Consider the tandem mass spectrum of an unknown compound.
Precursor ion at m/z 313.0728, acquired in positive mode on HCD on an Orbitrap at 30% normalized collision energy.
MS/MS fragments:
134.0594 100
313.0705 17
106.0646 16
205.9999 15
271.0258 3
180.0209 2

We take [M+H]+, so the intact neutral weighs 313.0728 - 1.0073 = 312.0655 Da.
Elemental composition C17H13ClN2O2 (-3.3 ppm, RDBE 12), picked from 39 formulas within 5 ppm.
Observed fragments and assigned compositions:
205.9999 C10H5ClNO2+, loss of C7H9N
134.0594 C8H8NO+, loss of C9H6ClNO
106.0646 C7H8N+, loss of C10H6ClNO2
Solution: 5-chloro-8-quinolinyl methyl(phenyl)carbamate (C17H13ClN2O2), SMILES CN(C(=O)Oc1ccc(Cl)c2cccnc12)c1ccccc1.
